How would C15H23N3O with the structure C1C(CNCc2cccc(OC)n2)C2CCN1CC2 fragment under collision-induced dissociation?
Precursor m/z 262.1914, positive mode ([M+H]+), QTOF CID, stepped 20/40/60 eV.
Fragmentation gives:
[262.1917 100 <C15H24N3O+> | 151.0875 14 <C8H11N2O+> | 124.1130 84 <C8H14N+> | 122.0610 45 <C7H8NO+> | 107.0375 4 <C6H5NO+> | 94.0658 6 <C6H8N+> | 92.0501 5 <C6H6N+> | 82.0654 3 <C5H8N+> | 81.0702 6 <C6H9+> | 79.0546 9 <C6H7+> | 79.0422 6 <C5H5N+> | 77.0392 9 <C6H5+> | 70.0654 8 <C4H8N+>]
Collision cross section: 160.5
